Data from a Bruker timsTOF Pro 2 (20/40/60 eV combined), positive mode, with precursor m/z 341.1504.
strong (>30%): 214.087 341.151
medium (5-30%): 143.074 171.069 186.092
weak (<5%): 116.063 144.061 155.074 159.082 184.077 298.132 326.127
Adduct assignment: [M+H]+. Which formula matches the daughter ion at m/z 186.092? C12H12NO+. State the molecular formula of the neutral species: C19H20N2O4. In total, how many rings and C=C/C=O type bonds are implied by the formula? 11. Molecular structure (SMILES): COc1ccc(-c2cncc(C(=O)N3CCC(C)(C(=O)O)C3)c2)cc1.
